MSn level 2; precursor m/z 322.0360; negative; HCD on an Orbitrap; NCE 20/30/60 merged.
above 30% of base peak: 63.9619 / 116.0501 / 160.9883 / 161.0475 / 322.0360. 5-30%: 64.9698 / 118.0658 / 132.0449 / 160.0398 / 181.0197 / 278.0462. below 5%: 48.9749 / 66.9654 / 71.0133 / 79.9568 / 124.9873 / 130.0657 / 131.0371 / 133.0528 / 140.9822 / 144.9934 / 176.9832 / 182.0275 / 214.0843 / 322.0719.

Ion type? [M-H]-
Empirical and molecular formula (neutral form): C12H12F3NO4S
Tentative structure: O=C(O)c1ccc2c(c1)CCN2S(=O)(=O)CCC(F)(F)F
